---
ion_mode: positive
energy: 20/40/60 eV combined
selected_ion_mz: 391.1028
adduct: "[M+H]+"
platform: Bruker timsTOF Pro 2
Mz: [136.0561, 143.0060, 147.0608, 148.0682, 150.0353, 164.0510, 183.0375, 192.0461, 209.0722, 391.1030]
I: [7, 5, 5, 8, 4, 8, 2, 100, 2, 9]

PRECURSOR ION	C20H18ClF2N2O2+
FORMULA	C20H17ClF2N2O2
SMILES	O=C(NCC1(c2ccc(F)cc2Cl)CC1)c1cc2c(cc1F)NC(=O)CC2
